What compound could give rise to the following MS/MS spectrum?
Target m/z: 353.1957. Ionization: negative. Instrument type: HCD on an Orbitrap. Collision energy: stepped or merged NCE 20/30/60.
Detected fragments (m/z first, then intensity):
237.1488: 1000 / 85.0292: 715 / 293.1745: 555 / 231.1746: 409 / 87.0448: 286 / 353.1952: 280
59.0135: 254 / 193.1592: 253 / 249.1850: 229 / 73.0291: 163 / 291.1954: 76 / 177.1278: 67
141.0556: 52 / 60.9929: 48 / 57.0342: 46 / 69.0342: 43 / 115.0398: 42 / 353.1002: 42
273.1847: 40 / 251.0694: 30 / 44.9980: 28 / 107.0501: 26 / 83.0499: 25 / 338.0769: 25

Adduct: [M-H]-
Formula: C19H30O6
Smiles: CC(=O)OC1C(O)C(C)(O)C(C=CC(=O)O)C2(C)CCCC(C)(C)C12
